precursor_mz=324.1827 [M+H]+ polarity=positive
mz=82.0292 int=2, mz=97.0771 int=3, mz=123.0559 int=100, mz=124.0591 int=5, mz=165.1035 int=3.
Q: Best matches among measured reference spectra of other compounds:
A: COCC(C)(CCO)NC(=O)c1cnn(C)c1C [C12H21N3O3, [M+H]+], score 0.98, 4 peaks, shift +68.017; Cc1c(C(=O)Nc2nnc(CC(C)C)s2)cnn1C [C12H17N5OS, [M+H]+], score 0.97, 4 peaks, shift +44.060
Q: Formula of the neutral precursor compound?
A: C18H21N5O
Q: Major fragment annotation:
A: 165.1035 C9H13N2O+; 123.0559 C6H7N2O+
Q: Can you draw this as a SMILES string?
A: c1c(NC(=O)c2c(C)nn(CCC)c2C)cccc1-c1ccn[nH]1
Q: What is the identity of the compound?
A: 3,5-dimethyl-1-propyl-N-[3-(1H-pyrazol-5-yl)phenyl]-1H-pyrazole-4-carboxamide
Q: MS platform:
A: Bruker timsTOF Pro 2
Q: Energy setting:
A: 60 eV
Q: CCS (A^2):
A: 175.8
